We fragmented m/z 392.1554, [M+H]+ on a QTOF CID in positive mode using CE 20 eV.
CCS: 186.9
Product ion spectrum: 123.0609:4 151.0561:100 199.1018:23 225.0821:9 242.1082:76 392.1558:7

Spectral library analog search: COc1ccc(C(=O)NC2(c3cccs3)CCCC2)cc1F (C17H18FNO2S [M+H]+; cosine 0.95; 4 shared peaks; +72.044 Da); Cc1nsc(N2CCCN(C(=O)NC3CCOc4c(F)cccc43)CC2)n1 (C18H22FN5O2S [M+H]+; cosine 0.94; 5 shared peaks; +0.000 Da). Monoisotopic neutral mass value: 391.1478. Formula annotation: C18H22FN5O2S. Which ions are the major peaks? 151.0561 C9H8FO+, 123.0609 C8H8F+. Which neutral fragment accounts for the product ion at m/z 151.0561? C9H15N5OS. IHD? 10. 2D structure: CCc1nsc(N2CCN(C(=O)NC3CCOc4c(F)cccc43)CC2)n1. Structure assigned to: 4-(3-ethyl-1,2,4-thiadiazol-5-yl)-N-[(4S)-8-fluoro-3,4-dihydro-2H-1-benzopyran-4-yl]piperazine-1-carboxamide.
